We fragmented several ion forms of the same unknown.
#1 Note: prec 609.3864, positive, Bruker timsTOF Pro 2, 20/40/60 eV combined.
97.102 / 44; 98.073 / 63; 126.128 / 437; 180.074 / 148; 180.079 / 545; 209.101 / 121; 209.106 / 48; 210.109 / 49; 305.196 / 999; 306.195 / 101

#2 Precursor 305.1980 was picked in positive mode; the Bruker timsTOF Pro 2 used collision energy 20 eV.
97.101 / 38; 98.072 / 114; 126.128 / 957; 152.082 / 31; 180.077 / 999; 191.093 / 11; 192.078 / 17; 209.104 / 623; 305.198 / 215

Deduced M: 304.1896 from 609.3864 as [2M+H]+, 304.1907 from 305.1980 as [M+H]+.
{"formula": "C16H24N4O2", "fragments": "from the [M+H]+ precursor, 209.104 C9H13N4O2+; 180.077 C8H10N3O2+; 126.128 C8H16N+; 98.072 C4H8N3+; 97.101 C7H13+", "smiles": "Cc1cc(NC(=O)C2CC(=O)N(C3CCCCCC3)C2)[nH]n1"}
